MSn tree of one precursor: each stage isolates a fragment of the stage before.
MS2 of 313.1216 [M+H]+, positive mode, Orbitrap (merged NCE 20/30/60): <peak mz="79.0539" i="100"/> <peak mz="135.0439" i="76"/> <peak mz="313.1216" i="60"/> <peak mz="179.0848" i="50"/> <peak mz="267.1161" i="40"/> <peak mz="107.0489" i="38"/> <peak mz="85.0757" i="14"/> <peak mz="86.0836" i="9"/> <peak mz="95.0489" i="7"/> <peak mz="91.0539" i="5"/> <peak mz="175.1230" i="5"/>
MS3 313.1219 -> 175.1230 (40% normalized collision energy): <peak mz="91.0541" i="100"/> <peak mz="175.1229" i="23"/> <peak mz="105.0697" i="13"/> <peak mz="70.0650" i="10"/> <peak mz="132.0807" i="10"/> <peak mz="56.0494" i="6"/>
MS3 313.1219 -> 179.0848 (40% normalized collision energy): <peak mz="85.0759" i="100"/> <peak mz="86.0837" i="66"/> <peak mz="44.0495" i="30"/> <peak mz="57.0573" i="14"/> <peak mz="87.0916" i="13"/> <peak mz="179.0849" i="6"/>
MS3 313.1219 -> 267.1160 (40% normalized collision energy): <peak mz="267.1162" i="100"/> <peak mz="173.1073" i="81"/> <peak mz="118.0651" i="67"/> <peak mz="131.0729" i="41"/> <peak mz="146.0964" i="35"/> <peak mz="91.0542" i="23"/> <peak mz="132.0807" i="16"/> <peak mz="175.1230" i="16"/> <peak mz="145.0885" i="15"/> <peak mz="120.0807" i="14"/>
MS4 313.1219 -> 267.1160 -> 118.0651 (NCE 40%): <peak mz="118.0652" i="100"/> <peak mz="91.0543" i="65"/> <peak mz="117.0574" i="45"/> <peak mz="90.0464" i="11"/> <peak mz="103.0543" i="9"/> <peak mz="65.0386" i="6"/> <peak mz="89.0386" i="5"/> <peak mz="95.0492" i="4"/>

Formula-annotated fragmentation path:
C14H21N2O4S+ -(C3H6O4S)-> C11H15N2+
C14H21N2O4S+ -(C8H6O2)-> C6H15N2O2S+
C14H21N2O4S+ -(CH2O2)-> C13H19N2O2S+ -(C5H11NO2S)-> C8H8N+
Q: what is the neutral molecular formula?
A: C14H20N2O4S
Q: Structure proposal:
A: CCS(=O)(=O)N1CCN(C(C(=O)O)c2ccccc2)CC1
